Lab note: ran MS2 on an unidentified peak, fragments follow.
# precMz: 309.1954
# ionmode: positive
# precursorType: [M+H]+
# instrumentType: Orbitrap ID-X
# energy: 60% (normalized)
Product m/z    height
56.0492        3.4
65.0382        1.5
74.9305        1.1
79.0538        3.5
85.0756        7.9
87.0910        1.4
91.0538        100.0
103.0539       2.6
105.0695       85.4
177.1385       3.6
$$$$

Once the [M+H]+ adduct is accounted for, M = 309.1954 - 1.0073 = 308.1881 Da.
Elemental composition C20H24N2O (-2.4 ppm, RDBE 10), picked from 7 formulas within 5 ppm.
Observed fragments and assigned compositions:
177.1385 C11H17N2+, loss of C9H8O
105.0695 C8H9+, loss of C12H16N2O
91.0538 C7H7+, loss of C13H18N2O; benzyl/tropylium
85.0756 C4H9N2+, loss of C16H16O
79.0538 C6H7+, loss of C14H18N2O
56.0492 C3H6N+, loss of C17H19NO
Everything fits CC(C(=O)N1CCN(Cc2ccccc2)CC1)c1ccccc1, a C20H24N2O molecule.
